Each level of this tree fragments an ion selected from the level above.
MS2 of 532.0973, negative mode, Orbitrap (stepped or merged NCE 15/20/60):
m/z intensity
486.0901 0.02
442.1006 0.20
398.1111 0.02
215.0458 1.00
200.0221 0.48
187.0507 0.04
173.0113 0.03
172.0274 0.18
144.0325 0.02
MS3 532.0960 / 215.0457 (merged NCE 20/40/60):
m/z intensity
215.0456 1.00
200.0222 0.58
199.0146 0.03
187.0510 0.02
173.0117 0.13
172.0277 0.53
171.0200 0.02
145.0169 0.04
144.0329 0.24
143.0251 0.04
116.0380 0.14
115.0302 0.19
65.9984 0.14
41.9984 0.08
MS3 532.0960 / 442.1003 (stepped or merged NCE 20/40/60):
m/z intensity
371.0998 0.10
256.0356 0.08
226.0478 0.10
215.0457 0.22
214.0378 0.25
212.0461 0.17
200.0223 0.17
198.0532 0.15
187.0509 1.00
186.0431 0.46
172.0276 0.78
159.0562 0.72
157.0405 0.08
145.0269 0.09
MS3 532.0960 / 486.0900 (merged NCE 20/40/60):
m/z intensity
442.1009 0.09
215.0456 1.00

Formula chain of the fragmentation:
C24H17F3N3O8-, minus C2H2O4 gives C22H15F3N3O4-
C24H17F3N3O8-, minus CH2O2 gives C23H15F3N3O6-
adduct	[M+HCOO]-
formula	C23H16F3N3O6
smiles	Cn1c(=O)oc2cc(-n3cc(C(=O)O)c(=O)n(C4CCc5c4cccc5C(F)(F)F)c3=O)ccc21
name	Fulacimstat
